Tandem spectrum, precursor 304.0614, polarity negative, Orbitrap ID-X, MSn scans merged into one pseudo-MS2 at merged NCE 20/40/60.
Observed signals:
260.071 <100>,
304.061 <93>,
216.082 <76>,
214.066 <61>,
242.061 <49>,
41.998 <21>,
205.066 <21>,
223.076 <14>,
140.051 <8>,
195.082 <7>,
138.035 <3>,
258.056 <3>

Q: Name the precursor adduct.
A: [M-H]-
Q: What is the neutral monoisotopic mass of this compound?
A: 305.0688
Q: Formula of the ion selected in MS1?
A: C18H10NO4-
Q: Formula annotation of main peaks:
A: 260.071 C17H10NO2-; 242.061 C17H8NO-; 216.082 C16H10N-; 214.066 C16H8N-; 41.998 CNO-
Q: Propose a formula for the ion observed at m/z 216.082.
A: C16H10N-
Q: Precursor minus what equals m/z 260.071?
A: CO2
Q: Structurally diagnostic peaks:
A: 41.998 = cyanate
Q: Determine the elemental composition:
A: C18H11NO4
Q: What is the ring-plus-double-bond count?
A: 14
Q: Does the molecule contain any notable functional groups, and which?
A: imide, phenol, benzene ring
Q: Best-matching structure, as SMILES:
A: c1(O)c(-c2ccccc2)c(O)c2c3c(cccc13)C(=O)NC2=O
